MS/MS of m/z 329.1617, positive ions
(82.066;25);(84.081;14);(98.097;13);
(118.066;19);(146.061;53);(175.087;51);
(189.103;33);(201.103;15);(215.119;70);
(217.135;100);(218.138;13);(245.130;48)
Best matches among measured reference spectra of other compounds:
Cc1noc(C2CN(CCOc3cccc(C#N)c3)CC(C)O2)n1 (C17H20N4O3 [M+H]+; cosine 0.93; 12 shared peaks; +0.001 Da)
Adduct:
[M+H]+
Assigned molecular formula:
C17H20N4O3
Top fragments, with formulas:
245.130 C14H17N2O2+; 217.135 C13H17N2O+; 215.119 C13H15N2O+; 175.087 C10H11N2O+; 146.061 C9H8NO+
For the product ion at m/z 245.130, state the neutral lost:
C3H4N2O
Top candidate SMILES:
c1cc(C#N)ccc1OCCN1CC(C)OC(c2nc(C)no2)C1
Instrument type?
Bruker timsTOF Pro 2
Which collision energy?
40 eV
Collision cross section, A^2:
191.0
